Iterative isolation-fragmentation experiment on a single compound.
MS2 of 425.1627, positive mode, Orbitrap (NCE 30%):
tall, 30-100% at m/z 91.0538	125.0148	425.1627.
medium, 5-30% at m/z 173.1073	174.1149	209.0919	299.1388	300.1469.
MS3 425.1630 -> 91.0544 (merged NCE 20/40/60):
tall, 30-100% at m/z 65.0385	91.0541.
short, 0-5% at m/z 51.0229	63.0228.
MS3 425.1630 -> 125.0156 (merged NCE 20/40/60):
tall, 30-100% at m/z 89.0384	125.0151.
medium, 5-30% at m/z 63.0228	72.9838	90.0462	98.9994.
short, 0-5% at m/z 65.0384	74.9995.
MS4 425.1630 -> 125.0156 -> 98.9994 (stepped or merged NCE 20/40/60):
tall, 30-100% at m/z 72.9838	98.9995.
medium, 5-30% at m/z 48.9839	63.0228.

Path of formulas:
C24H26ClN2O3+ -(C17H19ClN2O3)-> C7H7+
C24H26ClN2O3+ -(C17H20N2O3)-> C7H6Cl+ -(C2H2)-> C5H4Cl+
adduct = [M+H]+
formula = C24H25ClN2O3
smiles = c1oc(CN2CCN(Cc3ccccc3)CC2)cc(=O)c1OCc1cccc(Cl)c1
